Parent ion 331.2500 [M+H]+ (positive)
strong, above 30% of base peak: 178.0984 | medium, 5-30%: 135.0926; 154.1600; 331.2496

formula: C19H30N4O
fragments: 178.0984 C9H12N3O+; 154.1600 C10H20N+; 135.0926 C8H11N2+
smiles: O=C(NCc1cn2c(n1)CCCC2)N(CC1CC1)C1CCCCC1
instrument: Bruker timsTOF Pro 2
collision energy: 20 eV
ccs: 189.6
